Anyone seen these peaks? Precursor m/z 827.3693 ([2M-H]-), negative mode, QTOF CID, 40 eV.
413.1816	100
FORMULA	C21H26N4O5
